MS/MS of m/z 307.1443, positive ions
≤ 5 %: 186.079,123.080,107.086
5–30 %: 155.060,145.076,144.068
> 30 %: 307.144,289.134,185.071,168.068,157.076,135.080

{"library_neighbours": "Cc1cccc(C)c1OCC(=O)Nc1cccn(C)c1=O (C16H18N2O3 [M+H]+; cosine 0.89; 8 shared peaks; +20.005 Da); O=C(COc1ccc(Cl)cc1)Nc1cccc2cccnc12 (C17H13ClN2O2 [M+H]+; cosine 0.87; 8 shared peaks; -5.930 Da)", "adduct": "[M+H]+", "formula": "C19H18N2O2", "fragments": "289.134 C19H17N2O+; 185.071 C11H9N2O+; 157.076 C10H9N2+", "neutral_losses": "H2O (water) to 289.134", "name": "2-(3,5-dimethylphenoxy)-N-(quinolin-8-yl)acetamide", "smiles": "Cc1cc(C)cc(OCC(=O)Nc2cccc3cccnc23)c1", "instrument": "Orbitrap ID-X", "collision_energy": "NCE 30"}
